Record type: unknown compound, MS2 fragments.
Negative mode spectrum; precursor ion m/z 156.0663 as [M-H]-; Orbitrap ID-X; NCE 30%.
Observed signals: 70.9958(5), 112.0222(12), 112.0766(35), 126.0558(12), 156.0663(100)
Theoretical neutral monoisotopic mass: 157.0739. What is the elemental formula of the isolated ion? C7H10NO3-. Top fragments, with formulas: 126.0558 C6H8NO2-; 112.0766 C6H10NO-. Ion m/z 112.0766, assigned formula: C6H10NO-. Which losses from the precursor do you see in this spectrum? CH2O (formaldehyde) to 126.0558; CO2 (carbon dioxide) to 112.0766. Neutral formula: C7H11NO3. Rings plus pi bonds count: 3. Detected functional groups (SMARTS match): carboxylic acid, lactam. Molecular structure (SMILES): O=C1CC(C(=O)O)CN1CC.
